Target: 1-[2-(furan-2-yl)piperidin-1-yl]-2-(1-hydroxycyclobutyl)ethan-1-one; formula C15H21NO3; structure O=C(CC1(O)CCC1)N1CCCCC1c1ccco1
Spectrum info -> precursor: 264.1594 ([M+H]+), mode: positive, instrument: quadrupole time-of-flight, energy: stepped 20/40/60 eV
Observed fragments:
strong (>30%): 77.039 79.054 81.033 84.081 135.081 178.087 178.123 246.149
medium (5-30%): 91.054 95.049 105.070 107.050 107.086 112.076 115.055 117.070 133.066 150.092 152.107 264.161
Collision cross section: 158.5
